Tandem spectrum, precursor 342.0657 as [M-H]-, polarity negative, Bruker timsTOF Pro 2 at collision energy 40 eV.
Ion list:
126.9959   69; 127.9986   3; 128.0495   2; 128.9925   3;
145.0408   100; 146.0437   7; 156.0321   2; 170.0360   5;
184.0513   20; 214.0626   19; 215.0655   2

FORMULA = C17H14ClN3O3
GROUPS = amide, benzene ring, aryl chloride
SMILES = n1[nH]c(=O)c2ccccc2c1C(=O)NCCOc1ccc(Cl)cc1
